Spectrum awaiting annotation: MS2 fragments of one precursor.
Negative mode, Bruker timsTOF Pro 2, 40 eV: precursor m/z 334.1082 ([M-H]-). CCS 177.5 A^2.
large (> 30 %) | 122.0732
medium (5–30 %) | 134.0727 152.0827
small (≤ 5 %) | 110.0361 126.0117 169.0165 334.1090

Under [M-H]-, neutral M equals 334.1082 + 1.0073 = 335.1155 Da.
68 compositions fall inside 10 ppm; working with C15H18ClN5O2 (+1.7 ppm; RDBE 9).
Proposed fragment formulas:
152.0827 C7H10N3O-, loss of C8H7ClN2O
134.0727 C7H8N3-, loss of C8H9ClN2O2
126.0117 C6H5ClN-, loss of C9H12N4O2
122.0732 C6H8N3-, loss of C9H9ClN2O2
110.0361 C4H4N3O-, loss of C11H13ClN2O
Give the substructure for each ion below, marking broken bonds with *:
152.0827 *C1CCOC1c1nnc(C)[nH]1
126.0117 *c1cncc(Cl)c1C
110.0361 *OC(*)c1nnc(C)[nH]1
The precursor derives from 5-chloro-4-methyl-N-{[(2S,3S)-2-(5-methyl-4H-1,2,4-triazol-3-yl)oxolan-3-yl]methyl}pyridine-3-carboxamide (C15H18ClN5O2), SMILES Cc1nnc(C2OCCC2CNC(=O)c2cncc(Cl)c2C)[nH]1.
Note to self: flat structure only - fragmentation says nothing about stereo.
